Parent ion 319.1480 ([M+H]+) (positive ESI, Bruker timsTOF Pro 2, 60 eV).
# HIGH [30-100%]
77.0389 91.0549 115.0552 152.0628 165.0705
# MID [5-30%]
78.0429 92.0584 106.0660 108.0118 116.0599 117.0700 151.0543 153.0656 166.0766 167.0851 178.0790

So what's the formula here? C17H22N2O2S. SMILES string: c1cccc(C(CCNS(=O)(=O)N(C)C)c2ccccc2)c1.
